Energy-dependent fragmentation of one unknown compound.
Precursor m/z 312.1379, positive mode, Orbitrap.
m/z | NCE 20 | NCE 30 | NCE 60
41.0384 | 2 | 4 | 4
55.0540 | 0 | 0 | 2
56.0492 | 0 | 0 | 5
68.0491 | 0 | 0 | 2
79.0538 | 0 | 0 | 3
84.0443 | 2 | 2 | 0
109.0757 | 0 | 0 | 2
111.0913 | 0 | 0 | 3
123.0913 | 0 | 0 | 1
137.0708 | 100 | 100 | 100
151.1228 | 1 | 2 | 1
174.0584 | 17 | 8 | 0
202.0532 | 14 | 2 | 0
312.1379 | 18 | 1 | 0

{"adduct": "[M+H]+", "fragments": "202.0532 C8H12NO3S+, 174.0584 C7H12NO2S+, 137.0708 C7H9N2O+", "formula": "C14H21N3O3S", "smiles": "C=CCN(C(=O)c1c(C)nn(C)c1C)C1CCS(=O)(=O)C1"}
